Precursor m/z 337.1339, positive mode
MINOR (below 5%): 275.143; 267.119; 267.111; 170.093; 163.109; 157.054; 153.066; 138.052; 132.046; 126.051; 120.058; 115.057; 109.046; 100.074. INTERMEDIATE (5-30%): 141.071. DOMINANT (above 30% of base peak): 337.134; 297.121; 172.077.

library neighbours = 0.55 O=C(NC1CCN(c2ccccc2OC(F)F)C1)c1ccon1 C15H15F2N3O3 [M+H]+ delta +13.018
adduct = [M+Na]+
neutral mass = 314.1442
candidate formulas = C15H20F2N2O3 (+1.5 ppm), C14H25ClF2O3 (-4.3 ppm), C9H21F2N6O2P (+4.8 ppm); 39 CHNOPSFCl formulas within 10 ppm
formula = C15H20F2N2O3
precursor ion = C15H20F2N2NaO3+
smiles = C(F)(F)Oc1ccccc1N1CCC(NC(=O)CCOC)C1
instrument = Bruker timsTOF Pro 2
collision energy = stepped 20/40/60 eV
ccs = 172.7
